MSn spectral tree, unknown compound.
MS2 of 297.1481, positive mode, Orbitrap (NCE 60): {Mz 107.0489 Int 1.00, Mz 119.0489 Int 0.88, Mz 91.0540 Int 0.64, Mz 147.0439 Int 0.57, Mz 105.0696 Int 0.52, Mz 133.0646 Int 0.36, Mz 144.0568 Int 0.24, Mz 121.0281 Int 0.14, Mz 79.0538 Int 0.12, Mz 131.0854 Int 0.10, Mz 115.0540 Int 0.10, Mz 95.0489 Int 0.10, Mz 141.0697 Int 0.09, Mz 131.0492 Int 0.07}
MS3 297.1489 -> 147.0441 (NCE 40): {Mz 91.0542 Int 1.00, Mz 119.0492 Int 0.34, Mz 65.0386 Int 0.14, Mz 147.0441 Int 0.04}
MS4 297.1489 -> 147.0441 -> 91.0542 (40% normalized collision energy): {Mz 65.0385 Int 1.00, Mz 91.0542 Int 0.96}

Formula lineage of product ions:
C19H21O3+ -(C10H14O)-> C9H7O2+ -(C2O2)-> C7H7+
Ion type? [M+H]+. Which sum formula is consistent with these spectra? C19H20O3. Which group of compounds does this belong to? Phenylpropanoids and polyketides > Diarylheptanoids > Linear diarylheptanoids. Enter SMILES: c1cc(O)ccc1C=CC(=O)CCCCc1ccc(O)cc1.
